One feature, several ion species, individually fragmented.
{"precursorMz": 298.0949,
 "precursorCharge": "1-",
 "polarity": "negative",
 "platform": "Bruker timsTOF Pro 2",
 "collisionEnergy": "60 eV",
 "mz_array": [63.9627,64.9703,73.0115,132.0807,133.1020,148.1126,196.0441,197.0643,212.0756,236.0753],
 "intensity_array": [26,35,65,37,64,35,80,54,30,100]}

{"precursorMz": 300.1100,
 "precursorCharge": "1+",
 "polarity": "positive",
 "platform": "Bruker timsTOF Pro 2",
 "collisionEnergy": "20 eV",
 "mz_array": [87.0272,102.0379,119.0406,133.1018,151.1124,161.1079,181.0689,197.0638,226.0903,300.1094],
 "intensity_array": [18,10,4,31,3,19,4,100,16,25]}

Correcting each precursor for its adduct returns 299.1022 from 298.0949 as [M-H]-; 299.1027 from 300.1100 as [M+H]+.
{"formula": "C14H21NO2S2", "fragments": "from the [M-H]- precursor, 236.0753 C12H14NO2S-; 197.0643 C10H13O2S-; 196.0441 C9H10NO2S-; 133.1020 C10H13-; 73.0115 C3H5S-", "smiles": "CC(C)(C)c1ccc(S(=O)(=O)NCC2CSC2)cc1"}
